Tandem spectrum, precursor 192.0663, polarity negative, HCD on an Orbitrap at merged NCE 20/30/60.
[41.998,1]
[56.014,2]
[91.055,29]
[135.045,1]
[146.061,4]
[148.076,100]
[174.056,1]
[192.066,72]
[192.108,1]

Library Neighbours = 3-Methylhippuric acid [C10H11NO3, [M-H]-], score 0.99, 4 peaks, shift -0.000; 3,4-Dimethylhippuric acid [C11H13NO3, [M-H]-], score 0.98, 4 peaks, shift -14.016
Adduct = [M-H]-
Candidate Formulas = C8H13F2NS (-0.5 ppm), C10H11NO3 (-1.6 ppm), C5H12ClN5O (+2.8 ppm)
Formula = C10H11NO3
Class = Organic acids and derivatives / Carboxylic acids and derivatives
Smiles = Cc1ccc(C(=O)NCC(=O)O)cc1
Name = 4-Methylhippuric acid
